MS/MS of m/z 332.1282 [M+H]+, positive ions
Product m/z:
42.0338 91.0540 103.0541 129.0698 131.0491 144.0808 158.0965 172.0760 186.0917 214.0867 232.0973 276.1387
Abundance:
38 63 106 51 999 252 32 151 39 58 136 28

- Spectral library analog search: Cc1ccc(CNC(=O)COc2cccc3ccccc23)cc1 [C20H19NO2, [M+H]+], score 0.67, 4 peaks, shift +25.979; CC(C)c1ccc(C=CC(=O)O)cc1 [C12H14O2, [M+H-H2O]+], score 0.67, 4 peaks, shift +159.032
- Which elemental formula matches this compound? C21H17NO3
- Substructure-indicative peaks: 91.0540 = benzyl/tropylium
- From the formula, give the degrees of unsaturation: 14
- Structural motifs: ketone; benzene ring; pyridine
- Give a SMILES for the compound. O=C1CC(c2ccccc2)Cc2[nH]c(=O)c(-c3ccccc3)c(O)c21
- Instrument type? Orbitrap ID-X
- Energy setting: NCE 60%
